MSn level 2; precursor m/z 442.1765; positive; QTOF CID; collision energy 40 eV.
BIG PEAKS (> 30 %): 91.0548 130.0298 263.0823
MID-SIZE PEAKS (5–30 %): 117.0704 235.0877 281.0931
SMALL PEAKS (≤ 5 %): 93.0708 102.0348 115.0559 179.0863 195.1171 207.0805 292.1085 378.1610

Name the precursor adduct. [M+H]+. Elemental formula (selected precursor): C26H24N3O4+. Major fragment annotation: 263.0823 C16H11N2O2+, 235.0877 C15H11N2O+, 130.0298 C8H4NO+, 117.0704 C9H9+, 91.0548 C7H7+. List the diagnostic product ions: 91.0548 = benzyl/tropylium. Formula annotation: C26H23N3O4. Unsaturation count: 17. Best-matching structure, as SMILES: Cc1ccc(C(CNC(=O)c2nn(Cc3ccccc3)c(=O)c3ccccc23)C(=O)O)cc1.
